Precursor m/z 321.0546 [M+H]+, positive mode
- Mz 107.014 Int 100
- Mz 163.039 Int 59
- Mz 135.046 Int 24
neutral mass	320.0467
formula	C14H12N2O5S
fragments	163.039 C9H7O3+; 107.014 C6H3O2+
smiles	c12ccc(C(=O)NCc3nc(C(=O)O)cs3)cc1OCCO2
instrument	Bruker timsTOF Pro 2
collision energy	60 eV
ccs	239.4
